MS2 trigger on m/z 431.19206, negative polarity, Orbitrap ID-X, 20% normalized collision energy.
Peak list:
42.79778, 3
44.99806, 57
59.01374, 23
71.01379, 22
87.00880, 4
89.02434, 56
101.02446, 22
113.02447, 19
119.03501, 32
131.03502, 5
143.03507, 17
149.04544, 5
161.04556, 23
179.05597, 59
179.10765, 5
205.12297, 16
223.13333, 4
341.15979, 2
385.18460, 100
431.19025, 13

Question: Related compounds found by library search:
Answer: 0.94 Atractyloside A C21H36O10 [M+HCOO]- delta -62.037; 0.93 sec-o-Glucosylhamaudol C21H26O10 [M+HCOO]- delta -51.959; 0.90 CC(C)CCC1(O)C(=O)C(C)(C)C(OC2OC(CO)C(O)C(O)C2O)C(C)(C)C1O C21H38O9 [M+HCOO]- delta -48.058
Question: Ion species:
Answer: [M+HCOO]-
Question: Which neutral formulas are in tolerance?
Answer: C19H30O8 (-0.5 ppm), C15H35ClN4OS2 (-0.6 ppm), C19H29F2N2O2P (+1.0 ppm), C13H31FN6O2S2 (+1.2 ppm); 38 CHNOPSFCl formulas within 5 ppm
Question: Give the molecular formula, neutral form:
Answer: C19H30O8
Question: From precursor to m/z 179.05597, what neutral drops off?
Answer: C14H20O4
Question: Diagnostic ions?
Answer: 113.02447 = hexuronic-acid or hexose ring fragment; 59.01374 = acetate or sugar cross-ring ion
Question: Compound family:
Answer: Fatty acyl glycosides
Question: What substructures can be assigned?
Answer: ketone, alcohol, glycoside
Question: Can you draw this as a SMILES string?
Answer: CC1=CC(=O)CC(C)(C)C1C=CC(CO)OC1OC(CO)C(O)C(O)C1O
Question: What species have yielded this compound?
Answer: Opuntia ficus-indica
